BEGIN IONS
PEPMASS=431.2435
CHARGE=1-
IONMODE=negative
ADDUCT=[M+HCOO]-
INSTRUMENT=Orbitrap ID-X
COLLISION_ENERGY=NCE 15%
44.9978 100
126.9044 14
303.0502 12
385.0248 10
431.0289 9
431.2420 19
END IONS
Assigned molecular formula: C24H34O4. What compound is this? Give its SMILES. CC12CCC(O)CC1CCC1C2CCC2(C)C(c3ccc(=O)oc3)CCC12O. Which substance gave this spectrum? bufalin. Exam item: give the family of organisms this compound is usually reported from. Bufonidae.
